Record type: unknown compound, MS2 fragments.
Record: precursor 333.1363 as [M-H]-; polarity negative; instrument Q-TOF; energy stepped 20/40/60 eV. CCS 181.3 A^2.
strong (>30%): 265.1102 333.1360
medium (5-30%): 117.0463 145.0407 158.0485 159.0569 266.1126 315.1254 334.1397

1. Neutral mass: 334.1430
2. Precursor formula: C19H17N4O2-
3. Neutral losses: H2O (water) to 315.1254
4. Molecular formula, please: C19H18N4O2
5. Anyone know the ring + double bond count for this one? 13
6. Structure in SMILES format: CC1CC(=O)Nc2ccccc2N1Cc1nc2ccccc2c(=O)[nH]1
